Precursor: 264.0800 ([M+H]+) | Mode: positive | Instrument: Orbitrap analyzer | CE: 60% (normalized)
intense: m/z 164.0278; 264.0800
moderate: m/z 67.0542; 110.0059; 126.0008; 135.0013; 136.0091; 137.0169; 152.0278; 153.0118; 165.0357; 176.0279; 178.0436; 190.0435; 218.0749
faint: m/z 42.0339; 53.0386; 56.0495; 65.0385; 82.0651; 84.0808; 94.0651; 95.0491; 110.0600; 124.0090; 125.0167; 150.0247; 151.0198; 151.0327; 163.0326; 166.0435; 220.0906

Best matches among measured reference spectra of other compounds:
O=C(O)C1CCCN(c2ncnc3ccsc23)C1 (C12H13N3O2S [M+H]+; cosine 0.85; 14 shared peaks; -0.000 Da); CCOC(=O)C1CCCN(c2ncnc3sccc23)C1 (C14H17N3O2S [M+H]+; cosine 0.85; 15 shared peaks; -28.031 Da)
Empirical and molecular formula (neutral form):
C12H13N3O2S
Determine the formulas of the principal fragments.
218.0749 C11H12N3S+; 190.0435 C9H8N3S+; 165.0357 C7H7N3S+; 164.0278 C7H6N3S+; 152.0278 C6H6N3S+; 137.0169 C6H5N2S+; 136.0091 C6H4N2S+; 67.0542 C5H7+
Structure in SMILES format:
O=C(O)C1CCCN(c2ncnc3sccc23)C1
